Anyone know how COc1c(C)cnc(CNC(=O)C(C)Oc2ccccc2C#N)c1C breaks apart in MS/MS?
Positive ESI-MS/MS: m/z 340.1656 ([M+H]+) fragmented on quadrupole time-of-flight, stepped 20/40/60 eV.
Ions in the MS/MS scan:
mz,intensity
77.0387,7
91.0544,5
93.0700,8
120.0810,18
123.0681,4
133.0763,7
136.0758,4
148.0761,4
149.0721,12
150.0916,19
162.0917,9
163.0976,5
164.1071,7
165.1027,94
222.1363,9
340.1665,100
Collision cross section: 178.5
